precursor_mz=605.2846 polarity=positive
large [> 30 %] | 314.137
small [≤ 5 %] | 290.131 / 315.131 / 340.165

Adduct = [2M+Na]+
Formula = C16H21NO4
Fragments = 314.137 C16H21NNaO4+
Rdbe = 7
Instrument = Bruker timsTOF Pro 2
Collision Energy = 20 eV
Ccs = 241.1
